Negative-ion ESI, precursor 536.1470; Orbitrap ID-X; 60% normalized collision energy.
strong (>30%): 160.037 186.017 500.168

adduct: [M+Cl]-
formula: C28H22F3N5O
fragments: 186.017 C8H3F3NO-; 160.037 C7H5F3N-
smiles: Cc1ccc(C(=O)Nc2cccc(C(F)(F)F)c2)cc1-c1ccc2c(-c3cnn(C4CC4)c3)n[nH]c2c1
name: FGFR1/DDR2 inhibitor 1
